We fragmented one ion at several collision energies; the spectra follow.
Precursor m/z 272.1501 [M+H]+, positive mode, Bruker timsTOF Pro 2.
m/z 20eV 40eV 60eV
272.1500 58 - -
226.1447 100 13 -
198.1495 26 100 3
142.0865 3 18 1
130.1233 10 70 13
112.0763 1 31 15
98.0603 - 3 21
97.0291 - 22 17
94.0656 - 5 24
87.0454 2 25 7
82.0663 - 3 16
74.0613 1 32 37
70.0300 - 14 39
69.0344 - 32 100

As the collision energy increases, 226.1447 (C12H20NO3+) gives way to 69.0344 (C4H5O+) as the dominant ion.
What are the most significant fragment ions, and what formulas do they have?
226.1447 C12H20NO3+; 198.1495 C11H20NO2+; 142.0865 C7H12NO2+; 130.1233 C7H16NO+; 112.0763 C6H10NO+; 98.0603 C5H8NO+; 97.0291 C5H5O2+; 94.0656 C6H8N+
Which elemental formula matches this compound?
C13H21NO5
Tentative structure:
O=C(C1CCC(C(=O)O)O1)N1CCOC(C(C)C)C1
